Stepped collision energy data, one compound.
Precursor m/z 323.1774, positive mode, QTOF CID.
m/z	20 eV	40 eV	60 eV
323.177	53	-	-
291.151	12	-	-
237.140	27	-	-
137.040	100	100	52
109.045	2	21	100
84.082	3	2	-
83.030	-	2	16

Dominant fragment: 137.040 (C8H6FO+) at low energy, 109.045 (C7H6F+) at high energy.
Q: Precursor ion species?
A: [M+H]+
Q: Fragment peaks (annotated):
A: 291.151 C16H20FN2O2+, 237.140 C13H18FN2O+, 137.040 C8H6FO+, 109.045 C7H6F+
Q: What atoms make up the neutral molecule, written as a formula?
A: C17H23FN2O3
Q: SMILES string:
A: COCCC(=O)N1CCC(NC(=O)c2ccc(F)cc2C)CC1
